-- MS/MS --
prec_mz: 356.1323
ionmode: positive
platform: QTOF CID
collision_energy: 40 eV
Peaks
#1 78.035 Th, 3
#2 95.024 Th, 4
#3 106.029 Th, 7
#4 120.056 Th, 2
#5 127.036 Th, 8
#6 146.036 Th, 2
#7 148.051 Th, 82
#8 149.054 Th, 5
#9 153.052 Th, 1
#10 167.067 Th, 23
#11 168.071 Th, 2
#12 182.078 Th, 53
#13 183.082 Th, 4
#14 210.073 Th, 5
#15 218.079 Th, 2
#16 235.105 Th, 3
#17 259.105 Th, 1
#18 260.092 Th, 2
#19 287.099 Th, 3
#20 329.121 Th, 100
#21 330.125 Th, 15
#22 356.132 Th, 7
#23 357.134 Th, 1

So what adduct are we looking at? [M+H]+
Top-ranked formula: C18H15F2N5O
Structural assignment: O=C(c1ccc(-n2cncn2)nc1)N1CCC(c2c(F)cccc2F)C1
